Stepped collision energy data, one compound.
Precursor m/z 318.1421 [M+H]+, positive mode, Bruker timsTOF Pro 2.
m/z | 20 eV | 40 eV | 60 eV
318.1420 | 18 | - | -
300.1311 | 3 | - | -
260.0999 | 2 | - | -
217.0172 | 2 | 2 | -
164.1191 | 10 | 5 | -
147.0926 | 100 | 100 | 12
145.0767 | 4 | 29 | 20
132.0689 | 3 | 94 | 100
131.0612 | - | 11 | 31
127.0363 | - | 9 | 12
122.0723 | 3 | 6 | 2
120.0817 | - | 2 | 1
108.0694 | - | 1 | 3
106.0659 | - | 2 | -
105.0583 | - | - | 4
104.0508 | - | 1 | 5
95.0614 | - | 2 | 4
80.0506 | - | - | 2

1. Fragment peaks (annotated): 127.0363 C7H5F2+
2. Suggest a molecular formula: C17H17F2N3O
3. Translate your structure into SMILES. Cc1ccnc(C(NC(=O)Cc2ccc(F)c(F)c2)C2CC2)n1
4. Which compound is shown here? N-[cyclopropyl(4-methylpyrimidin-2-yl)methyl]-2-(3,4-difluorophenyl)acetamide
